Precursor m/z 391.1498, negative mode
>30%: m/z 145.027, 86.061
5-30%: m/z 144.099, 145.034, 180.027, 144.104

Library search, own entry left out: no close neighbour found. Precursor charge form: [M+HCOO]-. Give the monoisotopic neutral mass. 346.1504. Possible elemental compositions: C11H19FN8O4 (+0.8 ppm), C16H21F3N2O3 (+3.4 ppm), C22H22N2S (+3.5 ppm), C12H20F2N8S (+4.7 ppm), C9H18F4N8O2 (+7.8 ppm); 66 CHNOPSFCl formulas within 10 ppm. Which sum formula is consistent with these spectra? C16H21F3N2O3. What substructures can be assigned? alcohol, urea, benzene ring, trifluoromethyl. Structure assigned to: 3-[(4-hydroxyoxan-4-yl)methyl]-3-methyl-1-{[4-(trifluoromethyl)phenyl]methyl}urea. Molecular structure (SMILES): CN(CC1(O)CCOCC1)C(=O)NCc1ccc(C(F)(F)F)cc1. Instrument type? Bruker timsTOF Pro 2. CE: 60 eV. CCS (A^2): 187.1.
